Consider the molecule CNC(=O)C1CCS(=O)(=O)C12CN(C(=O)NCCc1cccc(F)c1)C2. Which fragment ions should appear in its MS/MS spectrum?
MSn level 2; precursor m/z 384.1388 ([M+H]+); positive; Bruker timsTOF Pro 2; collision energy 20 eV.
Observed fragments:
384.1386 28 (C17H23FN3O4S+)
245.0593 21 (C9H13N2O4S+)
221.0778 6
219.0803 100
202.0535 38 (C8H12NO3S+)
188.0380 6 (C7H10NO3S+)
184.0427 4 (C8H10NO2S+)
154.1102 3 (C8H14N2O+)
153.1026 5 (C8H13N2O+)
137.0838 6 (C8H11NO+)
136.0759 3 (C8H10NO+)
122.0611 3
